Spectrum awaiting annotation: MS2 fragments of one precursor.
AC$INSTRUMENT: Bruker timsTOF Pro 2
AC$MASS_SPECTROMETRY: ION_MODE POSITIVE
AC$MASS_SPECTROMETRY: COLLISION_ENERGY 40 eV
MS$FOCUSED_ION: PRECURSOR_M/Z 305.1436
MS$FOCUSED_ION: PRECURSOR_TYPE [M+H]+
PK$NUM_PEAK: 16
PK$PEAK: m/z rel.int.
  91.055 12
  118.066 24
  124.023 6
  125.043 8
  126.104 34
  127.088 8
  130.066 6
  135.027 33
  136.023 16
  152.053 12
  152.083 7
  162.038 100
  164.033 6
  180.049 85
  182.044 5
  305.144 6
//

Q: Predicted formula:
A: C15H20N4OS
Q: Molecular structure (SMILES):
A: c1nc(C2CCCC2)c(C(=O)Nc2c(C)c(C)nn2C)s1
Q: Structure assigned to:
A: 4-cyclopentyl-N-(1,3,4-trimethyl-1H-pyrazol-5-yl)-1,3-thiazole-5-carboxamide
